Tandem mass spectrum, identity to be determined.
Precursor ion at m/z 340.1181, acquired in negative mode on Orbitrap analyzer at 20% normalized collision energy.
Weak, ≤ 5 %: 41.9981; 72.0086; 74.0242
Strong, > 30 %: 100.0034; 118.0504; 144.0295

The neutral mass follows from [M-H]- as 340.1181 + 1.0073 = 341.1254 Da.
Within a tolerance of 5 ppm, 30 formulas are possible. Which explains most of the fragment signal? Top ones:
C13H20N5O4P +0.3 ppm, 100%
C11H23N3O7S -0.9 ppm, 100%
C14H19F4NO4 +1.0 ppm, 100%
C9H17F2N7O5 -1.6 ppm, 100%
C19H19NO5 -2.8 ppm, 100%
Equal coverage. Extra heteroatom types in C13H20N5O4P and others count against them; C19H19NO5 stands (-2.8 ppm, RDBE 11).
Fragment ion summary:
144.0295 C5H6NO4-, loss of C14H12O
118.0504 C4H8NO3-, loss of C15H10O2
100.0034 C3H2NO3-, loss of C16H16O2
74.0242 C2H4NO2-, loss of C17H14O3; glycinate
72.0086 C2H2NO2-, loss of C17H16O3
Rough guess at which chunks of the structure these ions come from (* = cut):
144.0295 *C(=O)NC(C(=O)O)C(C)O
118.0504 *NC(C(=O)O)C(C)O
100.0034 *C(=O)NC(*)C(=O)O
Is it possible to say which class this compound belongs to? Benzenoids / Fluorenes
Structure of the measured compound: Fmoc-D-allo-Thr-OH, C19H19NO5, CC(O)C(NC(=O)OCC1c2ccccc2-c2ccccc21)C(=O)O.
